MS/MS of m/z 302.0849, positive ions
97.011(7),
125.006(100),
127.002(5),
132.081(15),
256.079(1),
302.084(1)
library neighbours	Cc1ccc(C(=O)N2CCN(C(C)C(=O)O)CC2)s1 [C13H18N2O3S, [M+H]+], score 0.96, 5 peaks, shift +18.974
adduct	[M+H]+
neutral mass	301.0773
formula	C16H15NO3S
smiles	Cc1ccc(C(=O)N2CCC(C(=O)O)c3ccccc32)s1
name	1-(5-methylthiophene-2-carbonyl)-1,2,3,4-tetrahydroquinoline-4-carboxylic acid
instrument	Bruker timsTOF Pro 2
collision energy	stepped 20/40/60 eV
ccs	163.2
